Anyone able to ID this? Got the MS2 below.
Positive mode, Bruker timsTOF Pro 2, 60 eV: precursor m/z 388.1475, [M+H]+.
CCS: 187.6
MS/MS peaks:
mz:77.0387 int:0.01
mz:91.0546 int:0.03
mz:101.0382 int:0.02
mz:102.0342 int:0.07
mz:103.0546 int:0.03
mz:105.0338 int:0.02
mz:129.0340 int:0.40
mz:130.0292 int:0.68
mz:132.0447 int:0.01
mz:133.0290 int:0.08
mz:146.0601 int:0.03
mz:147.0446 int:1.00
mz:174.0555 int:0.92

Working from [M+H]+: M = 388.1475 - 1.0073 = 387.1402 Da.
formula_candidates=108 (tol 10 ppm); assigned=C20H19F2N3O3; error=+2.0 ppm; rdbe=12
Top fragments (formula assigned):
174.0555 C10H8NO2+, loss of C10H12F2N2O
130.0292 C8H4NO+, loss of C12H16F2N2O2
129.0340 C9H5O+, loss of C11H15F2N3O2
102.0342 C7H4N+, loss of C13H16F2N2O3
It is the C20H19F2N3O3 compound drawn as CCN(CCN1C(=O)c2ccccc2C1=O)CC(=O)Nc1c(F)cccc1F.
